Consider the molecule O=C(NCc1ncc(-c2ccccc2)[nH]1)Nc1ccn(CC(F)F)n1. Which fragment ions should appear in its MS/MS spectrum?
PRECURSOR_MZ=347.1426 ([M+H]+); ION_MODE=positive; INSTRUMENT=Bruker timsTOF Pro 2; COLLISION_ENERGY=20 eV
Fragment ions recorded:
Mass = 145.0765 148.0686 157.0766 174.0479 174.1032 191.0743 200.0823 347.1431
INTENSITY = 40 50 1000 189 435 167 190 758
